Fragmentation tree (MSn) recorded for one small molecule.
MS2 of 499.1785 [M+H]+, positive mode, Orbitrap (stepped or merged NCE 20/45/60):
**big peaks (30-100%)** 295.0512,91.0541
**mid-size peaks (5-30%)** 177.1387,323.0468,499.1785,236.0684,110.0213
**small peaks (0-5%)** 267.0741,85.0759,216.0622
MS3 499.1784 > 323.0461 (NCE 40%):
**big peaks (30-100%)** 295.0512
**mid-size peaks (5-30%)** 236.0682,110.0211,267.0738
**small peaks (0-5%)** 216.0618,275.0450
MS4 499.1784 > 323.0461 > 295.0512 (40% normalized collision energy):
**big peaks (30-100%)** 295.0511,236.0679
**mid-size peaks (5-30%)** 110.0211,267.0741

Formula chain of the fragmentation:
C26H26F3N4OS+ -(C11H16N2)-> C15H10F3N2OS+ -(CO)-> C14H10F3N2S+
Which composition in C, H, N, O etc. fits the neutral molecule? C26H25F3N4OS
Give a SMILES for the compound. c1(CN2CCN(C(=O)CSc3nc4c(c(C(F)(F)F)n3)CCc3ccccc3-4)CC2)ccccc1
